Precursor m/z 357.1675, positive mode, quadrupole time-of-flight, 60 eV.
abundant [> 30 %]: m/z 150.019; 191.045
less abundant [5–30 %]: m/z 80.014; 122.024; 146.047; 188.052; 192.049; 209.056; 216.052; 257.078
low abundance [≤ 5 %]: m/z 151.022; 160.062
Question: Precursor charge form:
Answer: [M+H]+
Question: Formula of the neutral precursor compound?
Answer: C17H20N6O3
Question: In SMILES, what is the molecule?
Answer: n1(C)cnc2oc(C)c(C(=O)Nc3ncn(C4CCCCC4)n3)c2c1=O
